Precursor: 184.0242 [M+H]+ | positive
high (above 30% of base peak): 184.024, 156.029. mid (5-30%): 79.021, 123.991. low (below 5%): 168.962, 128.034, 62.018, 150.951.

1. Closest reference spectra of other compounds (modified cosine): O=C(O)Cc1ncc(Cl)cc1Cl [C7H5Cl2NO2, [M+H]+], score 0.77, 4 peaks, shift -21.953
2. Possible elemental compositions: C7H5NO5 (+0.8 ppm), C5H7F2NO2S (+2.0 ppm), C8H9NS2 (-3.9 ppm)
3. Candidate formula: C7H5NO5
4. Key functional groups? carboxylic acid; pyridine
5. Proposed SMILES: [nH]1c(C(=O)O)cc(=O)cc1C(=O)O
6. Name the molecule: Chelidamic acid
7. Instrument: Orbitrap ID-X
8. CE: NCE 20%
